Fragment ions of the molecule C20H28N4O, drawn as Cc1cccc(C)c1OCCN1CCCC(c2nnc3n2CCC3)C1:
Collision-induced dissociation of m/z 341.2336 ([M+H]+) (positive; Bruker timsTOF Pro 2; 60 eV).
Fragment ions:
> 30 %: 164.119 [C9H14N3+]	136.088 [C7H10N3+]	110.072 [C5H8N3+]. 5–30 %: 162.104 [C9H12N3+]	150.103 [C8H12N3+]	149.096 [C10H13O+]	123.080 [C8H11O+]	105.071 [C8H9+].
CCS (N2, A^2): 184.1
